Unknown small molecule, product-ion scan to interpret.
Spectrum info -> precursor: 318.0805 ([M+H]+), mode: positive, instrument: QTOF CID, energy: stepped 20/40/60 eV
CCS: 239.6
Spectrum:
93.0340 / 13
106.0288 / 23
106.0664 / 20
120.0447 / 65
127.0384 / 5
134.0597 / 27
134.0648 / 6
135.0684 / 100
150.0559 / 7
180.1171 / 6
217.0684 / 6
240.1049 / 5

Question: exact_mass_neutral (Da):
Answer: 317.0722
Question: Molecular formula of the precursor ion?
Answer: C16H16NO4S+
Question: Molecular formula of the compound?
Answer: C16H15NO4S
Question: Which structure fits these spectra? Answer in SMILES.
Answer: O=S(=O)(c1ccc2c(c1)CCO2)N1CCOc2ccccc21
